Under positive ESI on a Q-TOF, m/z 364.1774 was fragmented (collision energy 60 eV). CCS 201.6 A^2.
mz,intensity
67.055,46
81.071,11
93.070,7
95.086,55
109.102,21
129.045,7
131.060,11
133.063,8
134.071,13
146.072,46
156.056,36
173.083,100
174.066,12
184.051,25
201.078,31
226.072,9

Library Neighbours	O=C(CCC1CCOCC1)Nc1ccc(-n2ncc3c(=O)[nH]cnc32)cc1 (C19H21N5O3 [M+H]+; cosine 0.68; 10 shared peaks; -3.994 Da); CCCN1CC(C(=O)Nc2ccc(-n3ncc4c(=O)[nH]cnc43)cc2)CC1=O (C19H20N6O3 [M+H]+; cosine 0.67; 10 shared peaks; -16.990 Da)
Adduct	[M+H]+
Formula	C20H21N5O2
Name	2-{bicyclo[2.2.1]heptan-2-yl}-N-(4-{4-oxo-1H,4H,5H-pyrazolo[3,4-d]pyrimidin-1-yl}phenyl)acetamide
Smiles	O=C(CC1CC2CCC1C2)Nc1ccc(-n2ncc3c(=O)[nH]cnc32)cc1
